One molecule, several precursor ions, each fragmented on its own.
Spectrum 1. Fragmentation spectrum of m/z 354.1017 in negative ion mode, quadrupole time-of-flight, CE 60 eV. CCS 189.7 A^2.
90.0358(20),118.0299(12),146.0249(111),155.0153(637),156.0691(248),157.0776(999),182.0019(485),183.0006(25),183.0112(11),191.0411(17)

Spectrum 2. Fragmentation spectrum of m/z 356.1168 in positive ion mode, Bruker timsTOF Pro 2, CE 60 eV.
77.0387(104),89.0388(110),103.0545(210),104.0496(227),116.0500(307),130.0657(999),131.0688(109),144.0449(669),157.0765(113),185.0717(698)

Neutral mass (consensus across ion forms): 355.1090 from 354.1017 as [M-H]-; 355.1095 from 356.1168 as [M+H]+
{"formula": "C19H18ClN3O2", "fragments": "from the [M+H]+ precursor, 185.0717 C11H9N2O+; 144.0449 C9H6NO+; 116.0500 C8H6N+; 104.0496 C7H6N+; 103.0545 C8H7+", "smiles": "COc1cc(Cl)c(C)cc1NC(=O)c1nc(-c2ccccc2)[nH]c1C"}
